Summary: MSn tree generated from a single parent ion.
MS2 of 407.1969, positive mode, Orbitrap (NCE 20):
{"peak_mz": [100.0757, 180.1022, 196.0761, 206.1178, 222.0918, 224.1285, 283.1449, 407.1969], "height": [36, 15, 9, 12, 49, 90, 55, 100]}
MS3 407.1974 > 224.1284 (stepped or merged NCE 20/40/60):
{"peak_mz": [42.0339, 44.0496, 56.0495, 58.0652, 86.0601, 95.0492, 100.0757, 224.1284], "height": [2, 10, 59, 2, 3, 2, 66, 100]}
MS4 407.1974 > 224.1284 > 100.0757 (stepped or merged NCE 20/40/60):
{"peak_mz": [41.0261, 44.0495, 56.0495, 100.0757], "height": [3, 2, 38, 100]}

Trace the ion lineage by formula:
C24H27N2O4+ -(C12H9NO)-> C12H18NO3+ -(C7H8O2)-> C5H10NO+
1. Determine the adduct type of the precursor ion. [M+H]+
2. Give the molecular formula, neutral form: C24H26N2O4
3. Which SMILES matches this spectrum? COc1ccccc1OCCNCC(O)COc1cccc2[nH]c3ccccc3c12
4. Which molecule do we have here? carvedilol
